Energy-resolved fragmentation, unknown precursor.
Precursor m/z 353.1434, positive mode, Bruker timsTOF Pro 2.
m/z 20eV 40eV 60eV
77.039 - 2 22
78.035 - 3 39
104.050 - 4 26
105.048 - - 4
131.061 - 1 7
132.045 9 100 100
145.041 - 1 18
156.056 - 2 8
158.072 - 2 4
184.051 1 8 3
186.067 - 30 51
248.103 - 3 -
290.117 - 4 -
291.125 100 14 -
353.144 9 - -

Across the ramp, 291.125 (C17H15N4O+) is the base peak at the low end and 132.045 (C8H6NO+) at the high end.
Precursor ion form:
[M+H]+
Fragment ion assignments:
291.125 C17H15N4O+, 186.067 C10H8N3O+, 132.045 C8H6NO+, 104.050 C7H6N+, 78.035 C5H4N+, 77.039 C6H5+
What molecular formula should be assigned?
C19H20N4OS
Which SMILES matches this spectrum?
CCSCc1cccc(NC(=O)c2cnn(-c3ccccn3)c2C)c1
